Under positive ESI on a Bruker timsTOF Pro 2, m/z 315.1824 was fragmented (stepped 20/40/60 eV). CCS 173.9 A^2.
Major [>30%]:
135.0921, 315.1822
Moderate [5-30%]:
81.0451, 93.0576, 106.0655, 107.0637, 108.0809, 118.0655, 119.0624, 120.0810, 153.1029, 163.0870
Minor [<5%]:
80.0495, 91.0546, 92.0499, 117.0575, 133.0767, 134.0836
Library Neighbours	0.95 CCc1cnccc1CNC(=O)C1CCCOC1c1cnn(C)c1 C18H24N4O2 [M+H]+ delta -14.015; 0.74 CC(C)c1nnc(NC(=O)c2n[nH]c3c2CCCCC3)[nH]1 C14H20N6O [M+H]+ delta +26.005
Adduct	[M+H]+
Candidate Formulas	C9H24ClFN8O (+1.8 ppm), C8H24FN8O2P (+2.3 ppm), C17H22N4O2 (+2.7 ppm), C12H28FN2O4P (-6.2 ppm), C10H19FN10O (+7.6 ppm); 27 CHNOPSFCl formulas within 10 ppm
Formula	C17H22N4O2
Precursor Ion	C17H23N4O2+
Smiles	CCc1cnccc1CNC(=O)C1CCCOC1c1cn[nH]c1
